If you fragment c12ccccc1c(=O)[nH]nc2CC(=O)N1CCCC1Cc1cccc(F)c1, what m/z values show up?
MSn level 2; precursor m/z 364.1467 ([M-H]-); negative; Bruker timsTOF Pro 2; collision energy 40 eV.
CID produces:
# WEAK (0-5%)
157.040
# MEDIUM (5-30%)
101.040
# STRONG (30-100%)
185.035,159.056
